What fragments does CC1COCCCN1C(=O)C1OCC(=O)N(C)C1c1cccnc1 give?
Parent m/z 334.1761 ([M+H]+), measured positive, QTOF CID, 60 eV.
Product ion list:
s (> 30 %): 92.0501 [C6H6N+],104.0503 [C7H6N+],118.0534 [C7H6N2+],119.0610 [C7H7N2+],121.0768 [C7H9N2+],133.0767 [C8H9N2+],135.0925 [C8H11N2+],161.0718 [C9H9N2O+]
Collision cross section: 180.1
